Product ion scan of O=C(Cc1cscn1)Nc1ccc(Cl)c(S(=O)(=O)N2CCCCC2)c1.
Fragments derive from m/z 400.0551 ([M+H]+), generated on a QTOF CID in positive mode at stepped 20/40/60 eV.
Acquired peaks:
400.055:100 98.007:97 126.002:73 275.063:52 84.082:14 382.045:6 70.996:6 286.972:4 223.010:2
Ion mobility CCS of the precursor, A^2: 188.6
